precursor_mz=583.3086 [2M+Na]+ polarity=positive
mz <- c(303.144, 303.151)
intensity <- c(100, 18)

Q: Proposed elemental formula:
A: C15H21FN2O2
Q: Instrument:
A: Bruker timsTOF Pro 2
Q: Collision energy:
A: 20/40 eV combined
Q: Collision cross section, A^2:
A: 243.2
